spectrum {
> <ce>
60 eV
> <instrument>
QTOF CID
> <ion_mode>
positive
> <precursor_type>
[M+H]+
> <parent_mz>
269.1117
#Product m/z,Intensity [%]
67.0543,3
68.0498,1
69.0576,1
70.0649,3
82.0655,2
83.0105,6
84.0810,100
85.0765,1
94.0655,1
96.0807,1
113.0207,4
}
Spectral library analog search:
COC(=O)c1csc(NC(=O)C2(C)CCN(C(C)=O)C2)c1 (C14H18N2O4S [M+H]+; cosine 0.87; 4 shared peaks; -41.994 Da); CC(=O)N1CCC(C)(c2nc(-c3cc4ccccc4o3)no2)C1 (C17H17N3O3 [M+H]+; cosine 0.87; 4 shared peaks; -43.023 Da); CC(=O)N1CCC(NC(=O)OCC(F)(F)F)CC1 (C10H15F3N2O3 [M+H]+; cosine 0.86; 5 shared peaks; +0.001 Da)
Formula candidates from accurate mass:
C10H15F3N2O3 (+3.5 ppm), C14H18FO2P (+5.9 ppm), C12H22ClFOS (-7.3 ppm); 22 CHNOPSFCl formulas within 10 ppm
Molecular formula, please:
C10H15F3N2O3
Elemental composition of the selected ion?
C10H16F3N2O3+
Q: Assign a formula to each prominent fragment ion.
113.0207 C3H4F3O+, 84.0810 C5H10N+, 83.0105 C2H2F3+
What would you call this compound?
N-(2-oxoazepan-3-yl)-2-(2,2,2-trifluoroethoxy)acetamide
Structure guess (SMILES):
O=C(COCC(F)(F)F)NC1CCCCNC1=O
